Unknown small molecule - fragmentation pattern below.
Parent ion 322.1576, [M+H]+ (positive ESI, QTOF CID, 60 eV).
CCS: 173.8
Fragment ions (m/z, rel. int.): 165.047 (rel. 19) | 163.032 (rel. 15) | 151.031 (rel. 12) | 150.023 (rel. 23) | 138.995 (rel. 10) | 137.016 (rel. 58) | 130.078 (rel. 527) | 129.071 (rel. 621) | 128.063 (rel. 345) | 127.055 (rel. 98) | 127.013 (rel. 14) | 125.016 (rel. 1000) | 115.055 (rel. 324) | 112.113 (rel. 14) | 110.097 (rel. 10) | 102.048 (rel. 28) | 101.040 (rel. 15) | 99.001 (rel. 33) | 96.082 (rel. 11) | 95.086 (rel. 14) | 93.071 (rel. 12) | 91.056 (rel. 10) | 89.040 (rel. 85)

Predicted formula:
C18H24ClNO2
RDBE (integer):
7
Functional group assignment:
amide; alcohol; benzene ring; piperidine; aryl chloride
Structure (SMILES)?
c1c(Cl)cccc1CC1(C(=O)N2CCC(C(C)O)CC2)CC1
Compound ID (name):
1-(1-{1-[(3-chlorophenyl)methyl]cyclopropanecarbonyl}piperidin-4-yl)ethan-1-ol
